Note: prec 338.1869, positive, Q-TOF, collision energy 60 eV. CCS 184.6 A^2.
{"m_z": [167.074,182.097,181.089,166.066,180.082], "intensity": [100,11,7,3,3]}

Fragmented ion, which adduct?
[M+H]+
Which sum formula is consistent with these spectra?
C20H23N3O2
Putative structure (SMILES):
c1ccc(C(NC(=O)C2CCCCC(=O)N2)c2ccc(C)cc2)nc1
